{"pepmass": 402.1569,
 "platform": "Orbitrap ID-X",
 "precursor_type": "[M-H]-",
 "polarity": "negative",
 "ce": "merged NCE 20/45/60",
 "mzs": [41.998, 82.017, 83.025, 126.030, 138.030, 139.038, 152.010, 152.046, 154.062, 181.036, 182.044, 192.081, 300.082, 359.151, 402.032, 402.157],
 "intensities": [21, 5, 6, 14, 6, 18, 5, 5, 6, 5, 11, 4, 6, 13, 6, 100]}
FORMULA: C22H21N5O3
SMILES: c1cccc2c1-c1ccccc1C2N1CCN(C(=O)c2[nH]c(=O)[nH]c(=O)c2N)CC1
